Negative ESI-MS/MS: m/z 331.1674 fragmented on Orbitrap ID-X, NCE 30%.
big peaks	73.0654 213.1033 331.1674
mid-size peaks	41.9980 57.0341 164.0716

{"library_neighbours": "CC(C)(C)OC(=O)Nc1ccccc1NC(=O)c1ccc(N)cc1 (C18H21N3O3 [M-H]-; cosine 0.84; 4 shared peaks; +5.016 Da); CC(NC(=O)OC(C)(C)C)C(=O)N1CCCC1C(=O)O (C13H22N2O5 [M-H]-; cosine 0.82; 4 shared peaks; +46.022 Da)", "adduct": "[M-H]-", "formula": "C18H24N2O4", "diagnostic_ions": "41.9980 = cyanate", "smiles": "CC(C)(C)OC(=O)N1CC2CC1C(C(=O)O)N2Cc1ccccc1"}
